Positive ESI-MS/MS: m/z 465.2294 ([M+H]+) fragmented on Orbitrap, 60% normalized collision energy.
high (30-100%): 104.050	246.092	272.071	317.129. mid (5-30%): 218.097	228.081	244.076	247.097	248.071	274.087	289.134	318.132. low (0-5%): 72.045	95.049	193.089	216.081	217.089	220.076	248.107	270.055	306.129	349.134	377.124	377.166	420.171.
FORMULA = C29H28N4O2
FRAGMENTS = 377.166 C26H21N2O+; 349.134 C24H17N2O+; 272.071 C18H10NO2+; 244.076 C17H10NO+; 220.076 C15H10NO+; 218.097 C16H12N+; 193.089 C14H11N+; 104.050 C7H6N+
